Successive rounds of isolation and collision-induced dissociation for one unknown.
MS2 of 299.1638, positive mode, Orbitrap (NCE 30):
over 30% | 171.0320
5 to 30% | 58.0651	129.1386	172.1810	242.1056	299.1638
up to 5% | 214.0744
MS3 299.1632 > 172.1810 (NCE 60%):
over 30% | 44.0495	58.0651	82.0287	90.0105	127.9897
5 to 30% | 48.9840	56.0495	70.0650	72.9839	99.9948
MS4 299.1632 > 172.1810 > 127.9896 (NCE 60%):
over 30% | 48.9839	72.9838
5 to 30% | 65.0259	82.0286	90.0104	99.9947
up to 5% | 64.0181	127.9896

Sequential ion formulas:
C14H24ClN4O+ -(C5H2ClNO)-> C9H22N3+
adduct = [M+H]+
formula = C14H23ClN4O
smiles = CN1CCN(CCNC(=O)c2cc(Cl)c[nH]2)CC1(C)C
